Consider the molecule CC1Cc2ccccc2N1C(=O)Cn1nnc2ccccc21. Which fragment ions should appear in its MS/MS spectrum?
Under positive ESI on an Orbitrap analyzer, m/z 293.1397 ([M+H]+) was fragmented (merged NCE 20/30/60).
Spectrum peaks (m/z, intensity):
intense (30-100%) at m/z 146.0966, 293.1400, 174.0914, 131.0734.
moderate (5-30%) at m/z 118.0655, 117.0577, 130.0657, 91.0545, 144.0814.
faint (0-5%) at m/z 132.0810, 129.0703, 146.0604, 105.0702, 106.0654, 133.0526.
